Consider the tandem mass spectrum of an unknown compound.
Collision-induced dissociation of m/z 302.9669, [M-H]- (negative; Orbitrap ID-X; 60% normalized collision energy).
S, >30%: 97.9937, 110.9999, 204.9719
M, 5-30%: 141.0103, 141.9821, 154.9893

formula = C10H9ClN2O3S2
name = 4-chloro-3-methoxy-N-(1,3-thiazol-2-yl)benzenesulfonamide
smiles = COc1cc(S(=O)(=O)Nc2nccs2)ccc1Cl
